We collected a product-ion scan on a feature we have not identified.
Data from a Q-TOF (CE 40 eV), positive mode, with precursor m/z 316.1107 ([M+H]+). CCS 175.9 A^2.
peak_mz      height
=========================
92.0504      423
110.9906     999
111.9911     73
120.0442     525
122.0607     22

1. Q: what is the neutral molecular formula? C16H17N3O2S
2. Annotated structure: Cc1ccc(C(=O)N2CCN(C(=O)c3ccsc3)CC2)cn1
